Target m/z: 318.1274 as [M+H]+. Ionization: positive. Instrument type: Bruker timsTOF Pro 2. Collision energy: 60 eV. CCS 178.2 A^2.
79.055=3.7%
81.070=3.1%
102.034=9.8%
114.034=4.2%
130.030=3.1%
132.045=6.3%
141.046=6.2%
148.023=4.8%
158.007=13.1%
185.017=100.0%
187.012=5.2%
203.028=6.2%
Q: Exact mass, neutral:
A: 317.1198
Q: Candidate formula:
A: C16H19N3O2S
Q: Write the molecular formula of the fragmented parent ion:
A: C16H20N3O2S+
Q: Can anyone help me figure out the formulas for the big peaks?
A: 203.028 C10H7N2OS+, 185.017 C10H5N2S+, 158.007 C9H4NS+, 81.070 C6H9+, 79.055 C6H7+
Q: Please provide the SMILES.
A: O=C(Nc1csnc1-c1ccccc1)N1CCC(CO)CC1
